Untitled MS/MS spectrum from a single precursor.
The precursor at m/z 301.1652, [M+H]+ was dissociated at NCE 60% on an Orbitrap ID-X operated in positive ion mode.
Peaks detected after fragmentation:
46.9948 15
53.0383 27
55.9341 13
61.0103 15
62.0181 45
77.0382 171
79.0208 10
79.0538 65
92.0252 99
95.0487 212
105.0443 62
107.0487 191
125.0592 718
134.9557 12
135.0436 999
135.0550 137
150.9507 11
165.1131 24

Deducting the [M+H]+ adduct from the precursor gives 301.1652 - 1.0073 = 300.1579 Da.
Candidate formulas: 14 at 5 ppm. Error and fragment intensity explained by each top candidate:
C11H21ClN8 +0.5 ppm, 81%
C15H24O6 +2.1 ppm, 52%
C16H20N4O2 -2.3 ppm, 96%
C9H17FN10O +2.8 ppm, 35%
C8H22ClFN8O -3.3 ppm, 64%
Fragment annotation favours C16H20N4O2, with a -2.3 ppm error and RDBE of 9.
Candidate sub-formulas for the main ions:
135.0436 C8H7O2+, loss of C8H14N4; methylenedioxybenzyl or methoxybenzoyl
107.0487 C7H7O+, loss of C9H14N4O
105.0443 C6H5N2+, loss of C10H16N2O2
95.0487 C6H7O+, loss of C10H14N4O
79.0538 C6H7+, loss of C10H14N4O2
77.0382 C6H5+, loss of C10H16N4O2; phenyl
Each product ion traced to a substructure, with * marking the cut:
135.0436 *C(=O)c1cccc(OC)c1
107.0487 *c1cccc(OC)c1
95.0487 *Oc1cccc(*)c1
79.0538 *c1cccc(*)c1
Our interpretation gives 7-(3-METHOXYBENZOYL)-3-(PROPAN-2-YL)-5H,6H,7H,8H-[1,2,4]TRIAZOLO[4,3-A]PYRAZINE (C16H20N4O2): COc1cccc(C(=O)N2CCn3c(nnc3C(C)C)C2)c1
